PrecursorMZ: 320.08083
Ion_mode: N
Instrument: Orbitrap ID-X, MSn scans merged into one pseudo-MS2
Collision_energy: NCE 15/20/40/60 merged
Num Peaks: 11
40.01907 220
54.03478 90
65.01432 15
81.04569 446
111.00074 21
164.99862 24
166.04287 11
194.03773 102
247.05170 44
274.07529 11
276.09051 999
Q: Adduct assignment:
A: [M-H]-
Q: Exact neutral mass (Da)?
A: 321.0880
Q: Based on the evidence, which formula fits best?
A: C15H16ClN3O3
Q: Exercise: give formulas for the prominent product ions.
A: 276.09051 C14H15ClN3O-, 194.03773 C10H9ClNO-, 81.04569 C4H5N2-, 54.03478 C3H4N-
Q: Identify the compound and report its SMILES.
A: CCC(NC(=O)c1cc(C)[nH]n1)(C(=O)O)c1ccc(Cl)cc1
